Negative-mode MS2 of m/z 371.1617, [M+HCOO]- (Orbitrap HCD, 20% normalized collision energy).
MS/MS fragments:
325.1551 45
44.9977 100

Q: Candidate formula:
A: C19H22N2O3
Q: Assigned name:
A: 6-(oxan-4-yloxy)-N-(1-phenylethyl)pyridine-3-carboxamide
Q: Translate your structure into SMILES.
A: CC(NC(=O)c1ccc(OC2CCOCC2)nc1)c1ccccc1
